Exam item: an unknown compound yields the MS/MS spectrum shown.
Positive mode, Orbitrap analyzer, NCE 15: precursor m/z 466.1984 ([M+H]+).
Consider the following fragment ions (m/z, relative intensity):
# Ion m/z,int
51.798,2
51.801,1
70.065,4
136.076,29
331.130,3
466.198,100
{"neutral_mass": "465.1913", "precursor_ion": "C26H24N7O2+", "fragments": "136.076 C8H10NO+, 70.065 C4H8N+", "diagnostic_ions": "70.065 = pyrrolinium (proline/pyrrolidine immonium)", "formula": "C26H23N7O2", "rdbe": "19", "groups": "amide, benzene ring, pyridine, pyrrolidine, imidazole, alkyne", "smiles": "CC#CC(=O)N1CCCC1c1nc(-c2ccc(C(=O)Nc3ccccn3)cc2)c2c(N)nccn12", "name": "Acalabrutinib"}
